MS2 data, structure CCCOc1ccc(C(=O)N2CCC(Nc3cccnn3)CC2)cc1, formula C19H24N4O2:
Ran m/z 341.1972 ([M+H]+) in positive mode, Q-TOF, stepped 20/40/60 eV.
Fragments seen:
[m=121.030 h=999; m=163.077 h=961; m=341.198 h=368; m=93.035 h=145]
CCS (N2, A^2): 187.9
